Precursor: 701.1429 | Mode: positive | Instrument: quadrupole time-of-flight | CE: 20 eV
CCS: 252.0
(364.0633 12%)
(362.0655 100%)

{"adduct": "[2M+Na]+", "formula": "C16H18FNO2S2", "fragments": "362.0655 C16H18FNNaO2S2+"}
